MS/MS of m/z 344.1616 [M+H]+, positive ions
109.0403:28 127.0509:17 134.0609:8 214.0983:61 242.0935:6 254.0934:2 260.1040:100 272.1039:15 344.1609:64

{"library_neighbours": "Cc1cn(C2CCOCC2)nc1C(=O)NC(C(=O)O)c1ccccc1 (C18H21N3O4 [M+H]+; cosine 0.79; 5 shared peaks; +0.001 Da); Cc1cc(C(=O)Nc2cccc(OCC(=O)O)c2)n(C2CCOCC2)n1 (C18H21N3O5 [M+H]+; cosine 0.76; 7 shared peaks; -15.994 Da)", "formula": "C18H21N3O4", "smiles": "Cc1cc(C(=O)Nc2cccc(CC(=O)O)c2)n(C2CCOCC2)n1", "instrument": "Bruker timsTOF Pro 2", "collision_energy": "20 eV", "ccs": "176.0"}
